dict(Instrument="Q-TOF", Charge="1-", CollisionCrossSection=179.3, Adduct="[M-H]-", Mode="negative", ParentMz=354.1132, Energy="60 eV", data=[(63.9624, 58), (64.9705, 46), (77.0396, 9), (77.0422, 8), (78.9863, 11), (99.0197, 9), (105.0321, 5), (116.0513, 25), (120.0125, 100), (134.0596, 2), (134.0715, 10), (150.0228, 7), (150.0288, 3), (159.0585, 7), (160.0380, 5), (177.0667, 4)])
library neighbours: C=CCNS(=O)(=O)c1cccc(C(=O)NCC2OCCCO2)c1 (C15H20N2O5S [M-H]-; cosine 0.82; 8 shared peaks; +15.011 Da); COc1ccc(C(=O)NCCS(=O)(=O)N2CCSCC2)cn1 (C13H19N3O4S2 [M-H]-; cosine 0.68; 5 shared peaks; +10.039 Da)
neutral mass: 355.1202
formula: C15H21N3O5S
smiles: O=S(=O)(CCNC(=O)CNC(=O)c1ccccc1)N1CCOCC1
name: N-[2-(morpholine-4-sulfonyl)ethyl]-2-(phenylformamido)acetamide
